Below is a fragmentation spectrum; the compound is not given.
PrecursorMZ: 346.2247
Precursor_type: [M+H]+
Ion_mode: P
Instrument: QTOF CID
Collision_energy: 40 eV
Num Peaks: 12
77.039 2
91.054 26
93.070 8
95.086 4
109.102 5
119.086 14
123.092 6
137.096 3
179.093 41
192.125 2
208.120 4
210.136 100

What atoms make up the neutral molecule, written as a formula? C18H27N5O2
Which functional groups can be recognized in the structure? amide; piperidine
Tentative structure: CNC(=O)c1nc(C2CCN(C(=O)C3CC3C3CCCC3)CC2)n[nH]1
Substance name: 3-[1-(2-cyclopentylcyclopropanecarbonyl)piperidin-4-yl]-N-methyl-1H-1,2,4-triazole-5-carboxamide
